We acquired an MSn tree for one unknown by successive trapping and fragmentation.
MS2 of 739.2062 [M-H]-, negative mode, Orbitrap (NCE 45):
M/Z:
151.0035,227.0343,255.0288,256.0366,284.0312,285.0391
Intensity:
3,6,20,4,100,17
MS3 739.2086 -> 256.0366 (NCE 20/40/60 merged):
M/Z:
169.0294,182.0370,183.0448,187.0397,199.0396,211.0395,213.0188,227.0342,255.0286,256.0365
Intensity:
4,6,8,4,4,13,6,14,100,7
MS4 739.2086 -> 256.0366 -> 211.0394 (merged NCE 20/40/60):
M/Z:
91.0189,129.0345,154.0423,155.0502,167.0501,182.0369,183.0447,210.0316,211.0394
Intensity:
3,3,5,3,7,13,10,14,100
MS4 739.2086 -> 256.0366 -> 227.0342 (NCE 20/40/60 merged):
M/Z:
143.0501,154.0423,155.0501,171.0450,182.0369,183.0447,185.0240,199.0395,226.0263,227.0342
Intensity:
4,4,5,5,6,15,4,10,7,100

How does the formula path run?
C33H39O19- -(C19H31O14)-> C14H8O5- -(CHO2)-> C13H7O3-
C33H39O19- -(C19H31O14)-> C14H8O5- -(CHO)-> C13H7O4-
{"formula": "C33H40O19", "smiles": "CC1OC(OCC2OC(Oc3c(-c4ccc(O)cc4)oc4cc(O)cc(O)c4c3=O)C(OC3OC(C)C(O)C(O)C3O)C(O)C2O)C(O)C(O)C1O", "name": "Clitorin"}
